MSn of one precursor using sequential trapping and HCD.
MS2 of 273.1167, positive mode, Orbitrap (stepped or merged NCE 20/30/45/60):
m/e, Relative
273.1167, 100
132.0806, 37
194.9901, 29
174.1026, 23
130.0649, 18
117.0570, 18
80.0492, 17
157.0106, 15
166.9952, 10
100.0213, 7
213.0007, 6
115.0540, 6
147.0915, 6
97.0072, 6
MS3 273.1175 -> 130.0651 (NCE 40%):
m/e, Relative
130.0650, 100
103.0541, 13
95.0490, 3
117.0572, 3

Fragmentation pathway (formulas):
C14H17N4S+ -(C5H9N3S)-> C9H8N+
adduct	[M+H]+
formula	C14H16N4S
smiles	C1(c2nsc(N3CCCC3c3cccnc3)n2)CC1
